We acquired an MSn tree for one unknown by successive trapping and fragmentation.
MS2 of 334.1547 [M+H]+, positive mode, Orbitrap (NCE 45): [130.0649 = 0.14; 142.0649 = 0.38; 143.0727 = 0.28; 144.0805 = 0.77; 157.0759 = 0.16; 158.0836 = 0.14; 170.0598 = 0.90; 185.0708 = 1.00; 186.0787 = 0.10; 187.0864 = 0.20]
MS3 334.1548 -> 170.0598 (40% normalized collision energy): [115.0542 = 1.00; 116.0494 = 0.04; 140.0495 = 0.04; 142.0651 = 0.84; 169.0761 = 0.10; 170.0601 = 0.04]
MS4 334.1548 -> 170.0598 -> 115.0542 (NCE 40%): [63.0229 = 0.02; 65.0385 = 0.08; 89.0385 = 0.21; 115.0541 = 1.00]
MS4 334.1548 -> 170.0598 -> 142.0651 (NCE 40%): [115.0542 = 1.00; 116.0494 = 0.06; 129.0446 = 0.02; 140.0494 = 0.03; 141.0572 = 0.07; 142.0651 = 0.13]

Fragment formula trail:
C20H20N3O2+ -(C9H12N2O)-> C11H8NO+ -(C2HNO)-> C9H7+
C20H20N3O2+ -(C9H12N2O)-> C11H8NO+ -(CO)-> C10H8N+
FORMULA: C20H19N3O2
SMILES: CCOc1ccccc1C=NNC(=O)c1cc2ccccc2nc1C
